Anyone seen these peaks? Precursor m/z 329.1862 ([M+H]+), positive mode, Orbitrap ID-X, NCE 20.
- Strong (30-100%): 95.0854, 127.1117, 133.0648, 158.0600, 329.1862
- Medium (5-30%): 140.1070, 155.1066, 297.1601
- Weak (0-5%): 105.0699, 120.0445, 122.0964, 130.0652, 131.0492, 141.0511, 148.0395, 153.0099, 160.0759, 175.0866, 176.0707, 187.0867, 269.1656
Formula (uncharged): C19H24N2O3
Structure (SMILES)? COCCC1(c2nc(C3CCOc4ccccc43)no2)CCCC1
